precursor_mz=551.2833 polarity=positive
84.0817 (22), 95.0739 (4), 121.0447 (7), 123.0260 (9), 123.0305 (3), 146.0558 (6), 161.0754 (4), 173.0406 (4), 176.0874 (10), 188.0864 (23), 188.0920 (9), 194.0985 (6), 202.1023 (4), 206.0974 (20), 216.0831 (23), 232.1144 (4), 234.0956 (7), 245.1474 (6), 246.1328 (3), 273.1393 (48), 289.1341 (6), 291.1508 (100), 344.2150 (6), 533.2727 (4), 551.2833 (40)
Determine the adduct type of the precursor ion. [2M+Na]+
What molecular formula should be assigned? C14H20N2O3
Annotate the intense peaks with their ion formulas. 95.0739 C6H9N+; 84.0817 C5H10N+
What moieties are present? amide; pyridine
Structure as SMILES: CC(C)C1CN(C(=O)c2ncccc2O)CCCO1
MS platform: Bruker timsTOF Pro 2
CE: stepped 20/40/60 eV
Collision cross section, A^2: 224.4
